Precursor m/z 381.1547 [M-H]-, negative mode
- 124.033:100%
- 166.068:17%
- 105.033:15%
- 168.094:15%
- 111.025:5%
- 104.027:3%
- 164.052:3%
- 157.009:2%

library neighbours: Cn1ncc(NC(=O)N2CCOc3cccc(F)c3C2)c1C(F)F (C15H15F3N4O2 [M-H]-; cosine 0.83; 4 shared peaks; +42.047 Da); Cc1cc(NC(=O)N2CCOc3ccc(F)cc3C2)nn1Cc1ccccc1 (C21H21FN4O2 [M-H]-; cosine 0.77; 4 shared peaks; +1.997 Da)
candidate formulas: C18H21F3N4O2 (+0.8 ppm), C17H28F2O5S (-1.5 ppm), C13H22ClF3N8 (+3.1 ppm); 92 CHNOPSFCl formulas within 10 ppm
formula: C18H21F3N4O2
precursor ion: C18H20F3N4O2-
rdbe: 9
smiles: CC(C)Cn1cc(NC(=O)N2CCOc3cc(F)ccc3C2)c(C(F)F)n1
instrument: Bruker timsTOF Pro 2
collision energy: 60 eV
ccs: 191.7
